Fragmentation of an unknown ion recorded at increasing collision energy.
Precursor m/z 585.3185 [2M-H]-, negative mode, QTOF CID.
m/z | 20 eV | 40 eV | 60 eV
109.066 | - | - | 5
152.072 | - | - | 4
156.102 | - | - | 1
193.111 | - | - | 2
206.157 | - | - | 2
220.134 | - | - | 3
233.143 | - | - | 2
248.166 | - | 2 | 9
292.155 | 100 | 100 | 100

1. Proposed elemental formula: C16H23NO4
2. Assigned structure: OC(=O)CCC1CCN(C(=O)c2ccoc2C(C)C)CC1
